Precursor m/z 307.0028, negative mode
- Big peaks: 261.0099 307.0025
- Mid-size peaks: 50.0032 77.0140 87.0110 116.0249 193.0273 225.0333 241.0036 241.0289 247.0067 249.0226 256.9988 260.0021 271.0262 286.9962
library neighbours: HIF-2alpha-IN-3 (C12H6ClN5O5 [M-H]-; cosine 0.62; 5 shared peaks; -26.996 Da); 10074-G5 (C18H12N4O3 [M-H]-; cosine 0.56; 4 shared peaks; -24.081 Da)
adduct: [M-H]-
formula: C12H6ClFN4O3
rdbe: 11
smiles: c1cc2nonc2c([N+](=O)[O-])c1Nc1cc(F)cc(Cl)c1
instrument: Orbitrap ID-X
collision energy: merged NCE 20/30/60
